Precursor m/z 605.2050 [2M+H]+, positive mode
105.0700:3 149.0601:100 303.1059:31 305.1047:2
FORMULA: C17H18O3S
FRAGMENTS: 303.1059 C17H19O3S+; 149.0601 C9H9O2+; 105.0700 C8H9+
RDBE: 9
GROUPS: benzene ring
SMILES: O1CCOc2c(CS(=O)Cc3ccc(C)cc3)cccc21
INSTRUMENT: Bruker timsTOF Pro 2
COLLISION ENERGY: 20/40/60 eV combined
CCS: 240.8
